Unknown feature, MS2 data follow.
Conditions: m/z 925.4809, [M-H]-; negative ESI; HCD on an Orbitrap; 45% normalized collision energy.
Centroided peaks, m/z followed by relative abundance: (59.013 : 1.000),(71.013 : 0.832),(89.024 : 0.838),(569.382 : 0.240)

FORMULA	C47H74O18
CLASS	Organooxygen compounds
SMILES	CC1(C)CCC2(C(=O)O)CCC3(C)C(=CCC4C5(C)CCC(OC6OC(C(=O)OC7OC(CO)C(O)C(O)C7O)C(OC7OC(CO)C(O)C7O)C(O)C6O)C(C)(C)C5CCC43C)C2C1
NAME	Chikusetsusaponin-Ib
